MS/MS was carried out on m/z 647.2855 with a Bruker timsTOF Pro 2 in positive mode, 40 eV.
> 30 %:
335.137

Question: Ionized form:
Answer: [2M+Na]+
Question: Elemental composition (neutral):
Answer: C18H20N2O3
Question: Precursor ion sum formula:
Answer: C36H40N4NaO6+
Question: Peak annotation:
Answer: 335.137 C18H20N2NaO3+
